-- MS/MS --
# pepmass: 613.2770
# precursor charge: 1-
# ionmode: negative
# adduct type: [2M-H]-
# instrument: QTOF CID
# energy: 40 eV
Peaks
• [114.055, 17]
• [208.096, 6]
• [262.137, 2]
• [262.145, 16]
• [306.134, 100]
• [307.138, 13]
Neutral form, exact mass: 307.1420. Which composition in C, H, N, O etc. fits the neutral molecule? C16H21NO5. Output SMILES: COc1cc(CCC(=O)N2CCC(C(=O)O)C2)cc(OC)c1. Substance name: 1-[3-(3,5-dimethoxyphenyl)propanoyl]pyrrolidine-3-carboxylic acid.
